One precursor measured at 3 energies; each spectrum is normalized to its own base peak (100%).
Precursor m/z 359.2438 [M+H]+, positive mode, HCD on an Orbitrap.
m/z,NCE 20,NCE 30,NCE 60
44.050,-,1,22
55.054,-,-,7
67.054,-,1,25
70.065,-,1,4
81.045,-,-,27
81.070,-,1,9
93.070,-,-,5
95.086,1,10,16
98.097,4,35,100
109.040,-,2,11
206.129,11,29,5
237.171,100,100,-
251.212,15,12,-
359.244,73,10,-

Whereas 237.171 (C12H21N4O+) is the most intense fragment under gentle conditions, 98.097 (C6H12N+) prevails under harsh ones.
Q: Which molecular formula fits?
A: C20H30N4O2
Q: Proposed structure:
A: c1cc(CC(=O)N2CCCC(N(C)C(=O)C3CC4(CCC4)C3)CC2)[nH]n1
